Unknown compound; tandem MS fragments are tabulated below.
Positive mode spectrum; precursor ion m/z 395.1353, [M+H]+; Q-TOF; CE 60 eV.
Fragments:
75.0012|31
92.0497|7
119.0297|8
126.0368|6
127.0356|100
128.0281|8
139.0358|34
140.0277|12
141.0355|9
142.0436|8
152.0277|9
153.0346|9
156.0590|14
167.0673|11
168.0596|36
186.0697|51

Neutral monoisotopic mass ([M+H]+): 395.1353 - 1.0073 = 394.1280 Da
Accurate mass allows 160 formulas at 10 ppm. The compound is C18H20F2N4O2S (+1.3 ppm, 10 rings plus double bonds).
With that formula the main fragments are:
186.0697 C7H12N3OS+, loss of C11H9F2NO
156.0590 C6H10N3S+, loss of C12H11F2NO2
140.0277 C5H6N3S+, loss of C13H15F2NO2
139.0358 C8H5F2+, loss of C10H16N4O2S
127.0356 C7H5F2+, loss of C11H16N4O2S
Final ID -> O=C(Nc1nnc(C2CCOCC2)s1)NC1(c2ccc(F)cc2F)CCC1 | C18H20F2N4O2S
